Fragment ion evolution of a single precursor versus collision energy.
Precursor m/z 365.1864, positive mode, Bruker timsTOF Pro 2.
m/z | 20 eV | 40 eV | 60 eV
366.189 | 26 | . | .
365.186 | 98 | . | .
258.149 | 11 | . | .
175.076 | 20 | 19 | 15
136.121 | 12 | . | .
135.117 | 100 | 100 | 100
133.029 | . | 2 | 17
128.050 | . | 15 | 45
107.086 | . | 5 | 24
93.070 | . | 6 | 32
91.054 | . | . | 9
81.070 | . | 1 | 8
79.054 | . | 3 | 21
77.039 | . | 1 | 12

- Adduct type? [M+H]+
- From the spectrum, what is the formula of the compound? C22H24N2O3
- Which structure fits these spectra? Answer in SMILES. c12ccccc1nc(C(=O)OCC(=O)NC13CC4CC(CC(C4)C1)C3)cc2
